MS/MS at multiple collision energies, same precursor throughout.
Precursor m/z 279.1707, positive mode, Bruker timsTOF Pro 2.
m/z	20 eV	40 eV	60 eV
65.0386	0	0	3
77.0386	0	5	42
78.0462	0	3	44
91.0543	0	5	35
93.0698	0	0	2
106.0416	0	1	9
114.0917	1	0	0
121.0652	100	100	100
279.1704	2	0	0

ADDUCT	[M+H]+
FRAGMENTS	121.0652 C8H9O+, 91.0543 C7H7+, 78.0462 C6H6+, 77.0386 C6H5+
FORMULA	C15H22N2O3
SMILES	COCC1(C(N)=O)CCCN1Cc1ccc(OC)cc1
